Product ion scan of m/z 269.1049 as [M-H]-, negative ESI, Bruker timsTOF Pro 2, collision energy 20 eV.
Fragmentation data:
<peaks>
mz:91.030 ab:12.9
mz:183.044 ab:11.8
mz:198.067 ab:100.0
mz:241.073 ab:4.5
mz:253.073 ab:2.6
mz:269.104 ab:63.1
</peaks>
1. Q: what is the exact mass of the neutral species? 270.1117
2. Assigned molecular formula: C14H14N4O2
3. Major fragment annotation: 241.073 C12H9N4O2-, 198.067 C11H8N3O-, 91.030 C5H3N2-
4. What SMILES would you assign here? CCN(C(=O)c1cc(C#N)c[nH]1)c1ccc(OC)nc1
5. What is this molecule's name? 4-cyano-N-ethyl-N-(6-methoxypyridin-3-yl)-1H-pyrrole-2-carboxamide
